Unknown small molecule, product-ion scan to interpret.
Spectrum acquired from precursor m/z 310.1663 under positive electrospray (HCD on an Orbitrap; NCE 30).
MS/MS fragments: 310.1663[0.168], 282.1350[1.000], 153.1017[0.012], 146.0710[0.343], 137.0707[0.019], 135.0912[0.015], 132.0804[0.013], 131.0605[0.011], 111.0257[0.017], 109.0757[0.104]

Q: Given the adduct [M+H]+, what is the neutral mass? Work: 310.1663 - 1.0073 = 309.1590 Da.
The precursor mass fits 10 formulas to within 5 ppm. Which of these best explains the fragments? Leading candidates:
C17H19N5O +0.2 ppm, 99%
C9H23N7O3S +2.3 ppm, 74%
C14H20FN5O2 -3.5 ppm, 99%
C12H19F4N5 +4.4 ppm, 74%
Coverage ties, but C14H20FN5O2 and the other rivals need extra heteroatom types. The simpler C17H19N5O is right (+0.2 ppm; RDBE 11).
Identify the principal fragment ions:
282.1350 C15H16N5O+, loss of ethylene (C2H4)
146.0710 C8H8N3+, loss of C9H12N2O
109.0757 C6H9N2+, loss of C11H11N3O
Pretty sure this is Cc1nn(C)cc1Cc1nc(C2(c3ccncc3)CCC2)no1 - formula checks out as C17H19N5O.
